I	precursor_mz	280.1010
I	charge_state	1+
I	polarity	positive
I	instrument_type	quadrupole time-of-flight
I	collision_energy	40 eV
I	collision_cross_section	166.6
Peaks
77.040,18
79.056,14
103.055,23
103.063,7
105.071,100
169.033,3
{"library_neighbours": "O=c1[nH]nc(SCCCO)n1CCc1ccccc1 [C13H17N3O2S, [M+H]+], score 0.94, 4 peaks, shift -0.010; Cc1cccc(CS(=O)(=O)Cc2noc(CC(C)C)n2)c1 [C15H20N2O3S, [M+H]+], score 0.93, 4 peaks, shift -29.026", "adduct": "[M+H-H2O]+", "candidate_formulas": "C14H19NO4S (+2.7 ppm), C10H19NO9 (-5.7 ppm), C15H20FNS2 (+7.3 ppm); 29 CHNOPSFCl formulas within 10 ppm", "formula": "C14H19NO4S", "diagnostic_ions": "77.040 = phenyl", "groups": "carboxylic acid; sulfonamide; benzene ring", "smiles": "Cc1ccc(S(=O)(=O)NC2CCC(C(=O)O)C2)cc1C"}
